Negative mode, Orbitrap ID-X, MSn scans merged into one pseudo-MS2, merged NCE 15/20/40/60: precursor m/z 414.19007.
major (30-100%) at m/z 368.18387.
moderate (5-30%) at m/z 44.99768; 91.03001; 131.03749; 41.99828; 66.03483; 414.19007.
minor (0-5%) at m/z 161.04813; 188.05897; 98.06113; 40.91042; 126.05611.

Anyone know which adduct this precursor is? [M+HCOO]-
So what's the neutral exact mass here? 369.1913
What's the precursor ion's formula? C19H24N7O4-
Fragment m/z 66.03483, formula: C4H4N-
Characteristic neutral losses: CH2O2 (formic acid from the adduct) to 368.18387
Give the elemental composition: C18H23N7O2
Ring/double-bond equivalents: 11
Functional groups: amide, pyrrolidine
Inferred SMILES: c1(N2CC3CCCC3(CNC(=O)C3=CCOCC3)C2)ccc2nnnn2n1
